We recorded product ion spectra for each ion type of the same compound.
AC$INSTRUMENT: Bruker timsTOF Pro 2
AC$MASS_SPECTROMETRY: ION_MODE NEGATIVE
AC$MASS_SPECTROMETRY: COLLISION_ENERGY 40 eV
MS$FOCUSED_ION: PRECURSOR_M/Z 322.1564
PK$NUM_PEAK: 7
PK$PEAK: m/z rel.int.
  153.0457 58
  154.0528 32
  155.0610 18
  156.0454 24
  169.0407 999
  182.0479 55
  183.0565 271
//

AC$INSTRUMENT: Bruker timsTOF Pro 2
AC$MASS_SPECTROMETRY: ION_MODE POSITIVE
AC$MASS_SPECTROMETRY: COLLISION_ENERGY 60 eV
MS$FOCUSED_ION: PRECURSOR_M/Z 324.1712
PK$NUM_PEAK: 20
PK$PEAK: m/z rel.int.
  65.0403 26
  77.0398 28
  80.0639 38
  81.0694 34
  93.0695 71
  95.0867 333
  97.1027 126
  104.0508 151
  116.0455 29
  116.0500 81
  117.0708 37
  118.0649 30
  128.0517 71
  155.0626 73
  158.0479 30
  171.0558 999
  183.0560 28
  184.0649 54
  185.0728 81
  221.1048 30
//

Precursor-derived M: 323.1637 from 322.1564 as [M-H]-; 323.1639 from 324.1712 as [M+H]+.
FORMULA: C19H21N3O2
FRAGMENTS: from the [M+H]+ precursor, 171.0558 C10H7N2O+, 116.0500 C8H6N+, 104.0508 C7H6N+, 97.1027 C7H13+, 95.0867 C7H11+
SMILES: CC1CCC(NC(=O)Cn2cc(C#N)c(=O)c3ccccc32)CC1
NAME: 2-(3-cyano-4-oxo-1,4-dihydroquinolin-1-yl)-N-(4-methylcyclohexyl)acetamide
